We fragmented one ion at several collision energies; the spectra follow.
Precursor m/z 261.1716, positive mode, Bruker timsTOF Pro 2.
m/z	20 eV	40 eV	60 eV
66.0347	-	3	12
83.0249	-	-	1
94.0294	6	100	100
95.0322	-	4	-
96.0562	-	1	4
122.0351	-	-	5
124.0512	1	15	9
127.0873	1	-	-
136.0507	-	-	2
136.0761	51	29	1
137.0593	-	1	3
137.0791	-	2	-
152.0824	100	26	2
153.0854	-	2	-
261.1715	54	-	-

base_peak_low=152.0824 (C7H10N3O+); base_peak_high=94.0294 (C5H4NO+)
1. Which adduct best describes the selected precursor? [M+H]+
2. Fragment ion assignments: 152.0824 C7H10N3O+, 136.0761 C8H10NO+, 124.0512 C5H6N3O+, 94.0294 C5H4NO+, 66.0347 C4H4N+
3. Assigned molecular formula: C14H20N4O
4. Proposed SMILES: CCc1cc(NC(=O)c2cccn2C(C)C)n(C)n1
5. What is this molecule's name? N-(3-ethyl-1-methyl-1H-pyrazol-5-yl)-1-(propan-2-yl)-1H-pyrrole-2-carboxamide
